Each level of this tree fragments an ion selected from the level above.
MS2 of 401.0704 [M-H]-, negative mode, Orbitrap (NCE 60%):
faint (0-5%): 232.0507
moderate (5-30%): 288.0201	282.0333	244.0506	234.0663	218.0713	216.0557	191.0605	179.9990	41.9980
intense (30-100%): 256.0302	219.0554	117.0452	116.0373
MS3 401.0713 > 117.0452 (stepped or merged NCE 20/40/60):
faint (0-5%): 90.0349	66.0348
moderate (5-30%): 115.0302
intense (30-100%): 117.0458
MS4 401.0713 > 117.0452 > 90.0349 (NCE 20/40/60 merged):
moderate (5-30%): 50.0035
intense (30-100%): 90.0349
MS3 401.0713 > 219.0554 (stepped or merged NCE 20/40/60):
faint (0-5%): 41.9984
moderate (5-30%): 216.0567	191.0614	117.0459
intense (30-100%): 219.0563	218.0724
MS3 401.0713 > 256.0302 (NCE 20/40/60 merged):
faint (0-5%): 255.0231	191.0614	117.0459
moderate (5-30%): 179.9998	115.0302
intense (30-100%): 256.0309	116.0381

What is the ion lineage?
C21H13N4O3S- -(C14H8N2O3S)-> C7H5N2- -(CHN)-> C6H4N-
C21H13N4O3S- -(C8H5N2O)-> C13H8N2O2S-
formula: C21H14N4O3S
smiles: N#Cc1ccc(NS(=O)(=O)c2cccc(-c3nc(-c4ccccc4)no3)c2)cc1
name: N-(4-CYANOPHENYL)-3-(3-PHENYL-1,2,4-OXADIAZOL-5-YL)BENZENE-1-SULFONAMIDE
